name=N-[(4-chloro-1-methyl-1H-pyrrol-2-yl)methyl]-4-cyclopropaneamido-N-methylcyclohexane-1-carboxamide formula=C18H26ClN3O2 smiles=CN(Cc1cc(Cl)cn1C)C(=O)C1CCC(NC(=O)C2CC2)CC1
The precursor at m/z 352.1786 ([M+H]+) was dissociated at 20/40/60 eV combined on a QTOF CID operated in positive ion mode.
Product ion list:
93.058,0.032 = C6H7N+
126.092,0.080 = C7H12NO+
127.019,0.031
128.027,1.000 = C6H7ClN+
194.118,0.095 = C11H16NO2+
